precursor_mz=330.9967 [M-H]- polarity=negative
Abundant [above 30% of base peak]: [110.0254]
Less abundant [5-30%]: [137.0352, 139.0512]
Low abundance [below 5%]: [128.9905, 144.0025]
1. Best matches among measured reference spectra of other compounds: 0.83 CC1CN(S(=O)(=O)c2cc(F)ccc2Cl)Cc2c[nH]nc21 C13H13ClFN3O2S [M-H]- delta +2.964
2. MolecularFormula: C12H10ClFN2O4S
3. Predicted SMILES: O=C1NC(=O)C2CN(S(=O)(=O)c3cc(F)cc(Cl)c3)CC12
4. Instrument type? Bruker timsTOF Pro 2
5. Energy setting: 60 eV
6. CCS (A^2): 159.7
